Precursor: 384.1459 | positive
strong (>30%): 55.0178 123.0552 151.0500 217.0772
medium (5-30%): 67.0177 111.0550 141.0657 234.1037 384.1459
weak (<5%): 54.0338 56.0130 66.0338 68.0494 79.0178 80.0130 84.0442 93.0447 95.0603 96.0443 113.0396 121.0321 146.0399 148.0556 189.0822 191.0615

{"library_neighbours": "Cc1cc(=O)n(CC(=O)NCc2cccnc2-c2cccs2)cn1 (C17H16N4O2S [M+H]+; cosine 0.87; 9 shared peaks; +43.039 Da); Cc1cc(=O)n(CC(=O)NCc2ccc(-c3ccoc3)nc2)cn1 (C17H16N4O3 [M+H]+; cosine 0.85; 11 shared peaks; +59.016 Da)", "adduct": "[M+H]+", "candidate_formulas": "C16H22ClF4N3O (-0.3 ppm), C19H18FN5O3 (-1.9 ppm), C22H25NOS2 (+2.3 ppm), C14H21F4N5OS (-4.4 ppm); 52 CHNOPSFCl formulas within 5 ppm", "formula": "C19H18FN5O3", "smiles": "Cc1cc(=O)n(CC(=O)NCCn2nc(-c3ccc(F)cc3)ccc2=O)cn1", "instrument": "Orbitrap ID-X, MSn scans merged into one pseudo-MS2", "collision_energy": "stepped or merged NCE 15/20/30/40/60"}
